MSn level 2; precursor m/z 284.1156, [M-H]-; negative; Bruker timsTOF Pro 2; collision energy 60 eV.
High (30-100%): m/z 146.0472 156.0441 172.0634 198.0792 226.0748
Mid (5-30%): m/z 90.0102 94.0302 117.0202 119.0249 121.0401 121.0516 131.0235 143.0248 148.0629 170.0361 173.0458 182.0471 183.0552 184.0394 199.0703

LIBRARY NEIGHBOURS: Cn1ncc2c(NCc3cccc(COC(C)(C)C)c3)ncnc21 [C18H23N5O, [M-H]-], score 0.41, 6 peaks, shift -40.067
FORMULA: C14H15N5O2
SMILES: COc1ccc(Nc2ncnc3c2cnn3C)cc1OC
